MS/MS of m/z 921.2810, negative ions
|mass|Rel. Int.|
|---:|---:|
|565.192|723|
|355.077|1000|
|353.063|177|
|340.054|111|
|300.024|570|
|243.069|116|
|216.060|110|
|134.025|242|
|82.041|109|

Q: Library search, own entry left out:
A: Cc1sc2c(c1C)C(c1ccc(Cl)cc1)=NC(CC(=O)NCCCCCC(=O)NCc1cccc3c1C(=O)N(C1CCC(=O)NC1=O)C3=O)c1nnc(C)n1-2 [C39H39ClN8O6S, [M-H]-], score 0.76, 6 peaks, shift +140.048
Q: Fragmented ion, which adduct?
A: [M-H]-
Q: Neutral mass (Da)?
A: 922.2875
Q: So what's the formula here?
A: C46H47ClN8O9S
Q: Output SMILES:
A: C(C(=O)Nc1ccc(OCCOCCOCCOCCNc2cccc3c2C(=O)N(C2CCC(=O)NC2=O)C3=O)cc1)C1N=C(c2ccc(Cl)cc2)c2c(sc(C)c2C)-n2c(C)nnc21
Q: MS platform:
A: Orbitrap ID-X
Q: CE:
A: NCE 30%
